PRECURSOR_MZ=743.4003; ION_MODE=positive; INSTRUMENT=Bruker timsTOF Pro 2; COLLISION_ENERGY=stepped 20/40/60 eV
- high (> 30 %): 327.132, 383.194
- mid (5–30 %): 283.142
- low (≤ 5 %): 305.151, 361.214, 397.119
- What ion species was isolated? [2M+Na]+
- Provide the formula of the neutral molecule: C20H28N2O4
- What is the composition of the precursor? C40H56N4NaO8+
- Write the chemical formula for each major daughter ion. 383.194 C20H28N2NaO4+, 327.132 C16H20N2NaO4+, 283.142 C15H20N2NaO2+
- Assigned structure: Cc1ccc(NC(=O)OC(C)(C)C)c2c1N(C(=O)C1CCCO1)CCC2
